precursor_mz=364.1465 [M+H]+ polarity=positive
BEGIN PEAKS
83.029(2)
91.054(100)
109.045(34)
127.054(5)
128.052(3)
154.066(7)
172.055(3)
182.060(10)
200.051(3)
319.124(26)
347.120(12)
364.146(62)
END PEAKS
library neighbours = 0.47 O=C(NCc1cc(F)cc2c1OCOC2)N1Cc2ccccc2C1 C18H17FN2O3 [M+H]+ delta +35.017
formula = C21H18FN3O2
fragments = 347.120 C21H16FN2O2+; 319.124 C20H16FN2O+; 109.045 C7H6F+; 91.054 C7H7+
diagnostic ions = 109.045 = fluorobenzyl; 91.054 = benzyl/tropylium
smiles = NC(=O)c1ccc(C(=O)N(Cc2ccccc2)Cc2ccccc2F)cn1
instrument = Bruker timsTOF Pro 2
collision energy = stepped 20/40/60 eV
ccs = 187.2
